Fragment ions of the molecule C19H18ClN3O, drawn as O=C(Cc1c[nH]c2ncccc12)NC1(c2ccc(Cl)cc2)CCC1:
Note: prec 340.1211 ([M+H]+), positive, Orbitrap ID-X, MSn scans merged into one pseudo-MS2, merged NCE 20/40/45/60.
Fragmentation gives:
+++ above 30% of base peak: 131.0603,132.0681,159.0552,340.1210
++ 5-30%: 51.0229,77.0385,95.0491,96.0443,104.0494,176.0819,312.0902
+ below 5%: 78.0338,79.0416,122.0599,154.0418
